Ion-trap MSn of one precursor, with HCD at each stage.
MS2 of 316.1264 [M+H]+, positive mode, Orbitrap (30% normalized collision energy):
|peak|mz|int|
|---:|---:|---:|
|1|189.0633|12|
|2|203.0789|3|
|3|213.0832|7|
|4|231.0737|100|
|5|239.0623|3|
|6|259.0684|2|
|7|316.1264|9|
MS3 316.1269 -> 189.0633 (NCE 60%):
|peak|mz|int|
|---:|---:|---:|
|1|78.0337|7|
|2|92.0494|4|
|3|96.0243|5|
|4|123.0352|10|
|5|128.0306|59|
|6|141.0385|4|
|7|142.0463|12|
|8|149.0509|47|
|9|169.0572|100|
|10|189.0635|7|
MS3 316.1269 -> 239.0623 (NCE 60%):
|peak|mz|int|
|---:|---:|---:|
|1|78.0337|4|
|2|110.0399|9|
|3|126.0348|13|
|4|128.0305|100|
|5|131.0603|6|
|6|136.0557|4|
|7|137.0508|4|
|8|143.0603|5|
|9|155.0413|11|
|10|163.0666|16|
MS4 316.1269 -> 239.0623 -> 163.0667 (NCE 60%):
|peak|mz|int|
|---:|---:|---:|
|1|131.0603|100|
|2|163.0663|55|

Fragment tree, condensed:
C14H17F3N3O2+ -(C6H9NO2)-> C8H8F3N2+
C14H17F3N3O2+ -(C3H8FN)-> C11H9F2N2O2+ -(C2HFO2)-> C9H8FN2+
Question: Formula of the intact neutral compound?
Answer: C14H16F3N3O2
Question: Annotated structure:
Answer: O=C(NC1CC1)C1CN(c2ncccc2C(F)(F)F)CCO1
Question: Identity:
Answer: N-cyclopropyl-4-[3-(trifluoromethyl)pyridin-2-yl]morpholine-2-carboxamide
